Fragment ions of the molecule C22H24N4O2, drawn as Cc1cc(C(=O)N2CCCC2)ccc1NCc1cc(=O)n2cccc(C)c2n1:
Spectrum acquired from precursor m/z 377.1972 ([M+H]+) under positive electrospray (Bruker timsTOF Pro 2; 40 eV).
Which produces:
98.0610:6[C5H8NO+] 134.0610:39[C8H8NO+] 145.0773:9[C9H9N2+] 146.0845:9[C9H10N2+] 160.0406:3 173.0719:69[C10H9N2O+] 250.1348:12[C16H16N3+] 260.1192:8[C17H14N3+] 278.1301:9[C17H16N3O+] 288.1141:2[C18H14N3O+] 306.1248:100[C18H16N3O2+]
